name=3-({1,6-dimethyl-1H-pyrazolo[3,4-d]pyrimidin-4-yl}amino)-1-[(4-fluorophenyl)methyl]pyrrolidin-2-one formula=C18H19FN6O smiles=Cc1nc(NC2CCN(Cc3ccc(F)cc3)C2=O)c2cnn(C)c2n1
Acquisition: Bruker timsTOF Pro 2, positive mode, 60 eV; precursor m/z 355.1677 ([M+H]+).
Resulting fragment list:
83.030:10 109.046:100 122.072:3 123.067:4 147.067:21 149.083:5 163.098:5 190.109:15
